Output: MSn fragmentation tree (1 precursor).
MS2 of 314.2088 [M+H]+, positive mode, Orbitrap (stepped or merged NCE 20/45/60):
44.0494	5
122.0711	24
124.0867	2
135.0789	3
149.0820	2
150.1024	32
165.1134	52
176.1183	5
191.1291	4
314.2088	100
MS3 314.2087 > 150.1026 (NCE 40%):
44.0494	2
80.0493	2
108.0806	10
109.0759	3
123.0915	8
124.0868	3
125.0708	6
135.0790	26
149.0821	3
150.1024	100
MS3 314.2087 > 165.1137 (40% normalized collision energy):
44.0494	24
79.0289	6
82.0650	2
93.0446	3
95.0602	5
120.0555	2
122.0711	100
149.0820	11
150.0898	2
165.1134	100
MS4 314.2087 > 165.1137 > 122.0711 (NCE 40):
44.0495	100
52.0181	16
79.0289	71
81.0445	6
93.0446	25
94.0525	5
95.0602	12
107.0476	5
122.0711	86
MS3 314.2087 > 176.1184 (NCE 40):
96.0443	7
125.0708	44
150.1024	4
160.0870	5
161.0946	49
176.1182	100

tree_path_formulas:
C16H24N7+ -(C8H12N4)-> C8H12N3+
C16H24N7+ -(C8H11N3)-> C8H13N4+ -(C2H5N)-> C6H8N3+
C16H24N7+ -(C6H10N4)-> C10H14N3+
1. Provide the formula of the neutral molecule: C16H23N7
2. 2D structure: CCc1cnc(N2CCN(c3ccc(N(C)C)nn3)CC2)nc1
